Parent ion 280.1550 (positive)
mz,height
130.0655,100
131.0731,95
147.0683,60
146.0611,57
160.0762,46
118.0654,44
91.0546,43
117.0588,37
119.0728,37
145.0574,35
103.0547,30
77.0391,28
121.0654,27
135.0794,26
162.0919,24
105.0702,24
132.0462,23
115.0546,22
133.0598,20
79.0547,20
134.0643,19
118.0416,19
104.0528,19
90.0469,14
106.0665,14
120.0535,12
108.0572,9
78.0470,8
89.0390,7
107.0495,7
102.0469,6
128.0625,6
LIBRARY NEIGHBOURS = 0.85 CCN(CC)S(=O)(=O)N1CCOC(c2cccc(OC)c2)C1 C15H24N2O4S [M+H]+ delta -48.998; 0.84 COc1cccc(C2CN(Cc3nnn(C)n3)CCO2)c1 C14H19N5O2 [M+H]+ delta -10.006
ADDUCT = [M+H]+
FORMULA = C15H21NO4
PRECURSOR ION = C15H22NO4+
NAME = 2-[2-(3-methoxyphenyl)morpholin-4-yl]butanoic acid
SMILES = CCC(C(=O)O)N1CCOC(c2cccc(OC)c2)C1
INSTRUMENT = Bruker timsTOF Pro 2
COLLISION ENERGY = 60 eV
CCS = 170.1
